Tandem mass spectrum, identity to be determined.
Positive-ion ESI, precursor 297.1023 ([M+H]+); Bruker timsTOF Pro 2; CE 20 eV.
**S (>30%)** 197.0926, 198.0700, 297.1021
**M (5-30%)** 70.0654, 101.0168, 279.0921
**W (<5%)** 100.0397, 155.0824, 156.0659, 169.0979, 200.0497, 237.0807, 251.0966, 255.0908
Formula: C12H16N4O3S
Groups: amide, pyrrolidine, thiazole
Smiles: CC(=O)NCC(=O)N1CCCC1C(=O)Nc1nccs1
